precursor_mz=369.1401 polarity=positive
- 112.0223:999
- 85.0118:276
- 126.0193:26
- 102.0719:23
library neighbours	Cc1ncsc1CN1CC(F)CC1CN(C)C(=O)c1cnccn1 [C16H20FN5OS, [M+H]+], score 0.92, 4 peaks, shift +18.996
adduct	[M+H]+
formula	C16H21FN4O3S
smiles	COc1cc(C(=O)N(C)CC2CC(F)CN2Cc2scnc2C)on1
instrument	Bruker timsTOF Pro 2
collision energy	60 eV
ccs	181.5
